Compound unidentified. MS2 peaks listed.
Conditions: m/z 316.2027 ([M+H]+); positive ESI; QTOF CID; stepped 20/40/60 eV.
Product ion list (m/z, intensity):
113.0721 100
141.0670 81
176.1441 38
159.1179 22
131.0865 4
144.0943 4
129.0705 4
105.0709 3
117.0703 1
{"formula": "C18H25N3O2", "smiles": "Cc1ccc2c(c1)CN(C(=O)CN1CCCNC1=O)C(C)(C)C2", "name": "1-[2-oxo-2-(3,3,7-trimethyl-1,2,3,4-tetrahydroisoquinolin-2-yl)ethyl]-1,3-diazinan-2-one"}
